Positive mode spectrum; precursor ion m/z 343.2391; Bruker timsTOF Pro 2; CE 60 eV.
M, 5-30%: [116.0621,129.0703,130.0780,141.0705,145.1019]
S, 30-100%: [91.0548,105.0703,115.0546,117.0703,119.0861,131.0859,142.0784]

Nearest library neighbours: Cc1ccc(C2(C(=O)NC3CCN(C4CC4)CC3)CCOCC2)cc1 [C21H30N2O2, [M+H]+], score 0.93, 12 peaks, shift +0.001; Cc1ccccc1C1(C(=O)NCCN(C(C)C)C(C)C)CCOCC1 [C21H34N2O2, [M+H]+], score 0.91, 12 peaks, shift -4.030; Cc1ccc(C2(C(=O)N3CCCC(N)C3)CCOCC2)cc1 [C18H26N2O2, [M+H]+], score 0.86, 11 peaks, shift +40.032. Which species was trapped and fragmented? [M+H]+. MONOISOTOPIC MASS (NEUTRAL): 342.2307. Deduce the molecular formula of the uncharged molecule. C21H30N2O2. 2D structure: Cc1ccccc1C1(C(=O)N2CCN3CCCCC3C2)CCOCC1.
